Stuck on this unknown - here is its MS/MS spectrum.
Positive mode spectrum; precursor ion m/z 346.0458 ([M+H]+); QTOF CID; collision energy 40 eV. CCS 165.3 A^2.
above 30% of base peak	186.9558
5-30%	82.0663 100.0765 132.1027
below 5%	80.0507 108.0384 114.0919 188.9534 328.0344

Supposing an [M+H]+ ion, M works out to 346.0458 - 1.0073 = 345.0385 Da.
The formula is C14H17BrFNO3 (+2.7 ppm, RDBE 6).
Top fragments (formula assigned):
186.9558 C7H5BrF+, loss of C7H13NO3
132.1027 C6H14NO2+, loss of C8H4BrFO
114.0919 C6H12NO+, loss of C8H6BrFO2
108.0384 C7H5F+, loss of C7H13BrNO3
100.0765 C5H10NO+, loss of C9H8BrFO2
82.0663 C5H8N+, loss of C9H10BrFO3
All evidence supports C14H17BrFNO3 with the connectivity COC1CC(CO)N(C(=O)Cc2ccc(F)cc2Br)C1.
